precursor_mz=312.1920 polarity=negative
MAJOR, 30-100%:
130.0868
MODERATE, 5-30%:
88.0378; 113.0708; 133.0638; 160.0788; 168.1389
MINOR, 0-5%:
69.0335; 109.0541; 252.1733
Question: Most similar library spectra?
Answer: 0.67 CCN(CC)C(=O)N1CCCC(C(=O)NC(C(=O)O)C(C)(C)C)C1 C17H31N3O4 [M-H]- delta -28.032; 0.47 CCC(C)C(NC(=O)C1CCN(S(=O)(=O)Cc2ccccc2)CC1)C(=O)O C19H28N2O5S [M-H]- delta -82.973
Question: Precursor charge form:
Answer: [M-H]-
Question: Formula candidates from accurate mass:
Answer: C16H28FN3S (+1.5 ppm), C15H27N3O4 (-2.8 ppm), C13H26F3N3O2 (+5.0 ppm), C16H25F2N3O (+8.6 ppm); 14 CHNOPSFCl formulas within 10 ppm
Question: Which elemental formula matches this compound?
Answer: C15H27N3O4
Question: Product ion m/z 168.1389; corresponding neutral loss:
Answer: C5H8N2O3
Question: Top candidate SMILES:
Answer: CN(C)C(=O)N1CCCC(C(=O)NC(C(=O)O)C(C)(C)C)C1
Question: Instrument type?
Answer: Bruker timsTOF Pro 2
Question: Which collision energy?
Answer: 60 eV
Question: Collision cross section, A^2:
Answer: 181.6
